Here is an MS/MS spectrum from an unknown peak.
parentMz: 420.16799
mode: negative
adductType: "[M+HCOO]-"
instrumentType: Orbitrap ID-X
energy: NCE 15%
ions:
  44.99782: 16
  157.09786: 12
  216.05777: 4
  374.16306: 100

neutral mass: 375.1707
precursor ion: C19H23FN5O5-
fragments: 374.16306 C18H21FN5O3-; 216.05777 C11H7FN3O-; 157.09786 C7H13N2O2-
neutral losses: CH2O2 (formic acid from the adduct) to 374.16306
formula: C18H22FN5O3
rdbe: 10
groups: amide, methoxy, urea, benzene ring, piperazine, imidazole, aryl fluoride
smiles: COCC(=O)N1CCN(C(=O)NCc2ccc(-n3ccnc3)c(F)c2)CC1
